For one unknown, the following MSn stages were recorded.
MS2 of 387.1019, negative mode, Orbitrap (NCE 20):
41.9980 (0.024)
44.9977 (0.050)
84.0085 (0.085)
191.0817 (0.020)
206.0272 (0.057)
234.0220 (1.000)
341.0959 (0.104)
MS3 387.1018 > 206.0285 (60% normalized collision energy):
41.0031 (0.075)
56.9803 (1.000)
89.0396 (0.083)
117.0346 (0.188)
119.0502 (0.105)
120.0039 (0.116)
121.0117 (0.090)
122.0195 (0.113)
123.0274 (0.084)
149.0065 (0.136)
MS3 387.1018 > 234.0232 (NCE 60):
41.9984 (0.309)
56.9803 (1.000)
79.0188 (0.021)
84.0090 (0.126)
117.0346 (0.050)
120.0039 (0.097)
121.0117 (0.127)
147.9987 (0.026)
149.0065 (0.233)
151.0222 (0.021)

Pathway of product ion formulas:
C19H19N2O5S- -(C9H11NO3)-> C10H8NO2S-
C19H19N2O5S- -(C8H11NO2)-> C11H8NO3S-
{"adduct": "[M+HCOO]-", "formula": "C18H18N2O3S", "smiles": "Cc1ccccc1NC(=O)NCC(O)c1ccc(-c2ccco2)s1"}
